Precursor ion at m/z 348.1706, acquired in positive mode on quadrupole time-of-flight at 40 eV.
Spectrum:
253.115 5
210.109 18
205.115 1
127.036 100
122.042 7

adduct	[M+H]+
formula	C16H21F4N3O
smiles	CN(CC(F)F)C(=O)NC1CCN(Cc2ccc(F)c(F)c2)CC1
